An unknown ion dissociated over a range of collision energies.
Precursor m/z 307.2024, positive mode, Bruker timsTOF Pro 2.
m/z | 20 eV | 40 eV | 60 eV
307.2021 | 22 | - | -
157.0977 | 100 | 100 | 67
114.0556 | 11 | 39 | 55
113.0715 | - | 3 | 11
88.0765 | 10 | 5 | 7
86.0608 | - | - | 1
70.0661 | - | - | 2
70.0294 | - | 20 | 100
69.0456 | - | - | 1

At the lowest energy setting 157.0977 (C7H13N2O2+) is the base peak; at the highest, 70.0294 (C3H4NO+) is.
Q: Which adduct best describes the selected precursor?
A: [M+H]+
Q: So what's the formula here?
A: C17H26N2O3
Q: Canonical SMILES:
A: CC(C)(C)c1cccc(OCCNC(=O)N2CCOCC2)c1
